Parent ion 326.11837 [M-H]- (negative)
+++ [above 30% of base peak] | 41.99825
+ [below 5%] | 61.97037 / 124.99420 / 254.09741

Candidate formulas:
C14H21N3O4S (+1.1 ppm), C17H17F4NO (+3.1 ppm), C11H19F2N3O6 (+4.4 ppm); 27 CHNOPSFCl formulas within 5 ppm
Q: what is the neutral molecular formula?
C14H21N3O4S
Rings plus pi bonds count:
6
Compound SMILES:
CCOC(=O)NS(=O)(=O)c1cnccc1NC1CCCCC1
Which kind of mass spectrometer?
Orbitrap ID-X
Which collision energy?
NCE 60
